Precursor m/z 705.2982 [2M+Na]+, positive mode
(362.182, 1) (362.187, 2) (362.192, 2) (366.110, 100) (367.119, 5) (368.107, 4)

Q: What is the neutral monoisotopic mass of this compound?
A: 341.1562
Q: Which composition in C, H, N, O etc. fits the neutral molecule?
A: C19H23N3OS
Q: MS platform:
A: Bruker timsTOF Pro 2
Q: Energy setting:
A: 40 eV
Q: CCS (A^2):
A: 248.2
